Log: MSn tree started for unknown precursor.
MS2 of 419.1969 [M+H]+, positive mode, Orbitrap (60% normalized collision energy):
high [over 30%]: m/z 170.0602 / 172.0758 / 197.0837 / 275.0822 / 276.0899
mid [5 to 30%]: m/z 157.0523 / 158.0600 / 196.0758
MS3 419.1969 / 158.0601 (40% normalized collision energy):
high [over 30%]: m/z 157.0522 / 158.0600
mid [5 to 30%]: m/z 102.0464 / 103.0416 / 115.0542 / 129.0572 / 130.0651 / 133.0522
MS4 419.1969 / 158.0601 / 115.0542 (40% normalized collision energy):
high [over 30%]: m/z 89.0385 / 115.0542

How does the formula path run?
C25H27N2O4+, minus C15H19NO3 gives C10H8NO+, minus CHNO gives C9H7+
1. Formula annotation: C25H26N2O4
2. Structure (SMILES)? CCN1C(=CC=Cc2oc3ccccc3[n+]2CCCCCC(=O)[O-])Oc2ccccc21
3. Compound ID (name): CY2
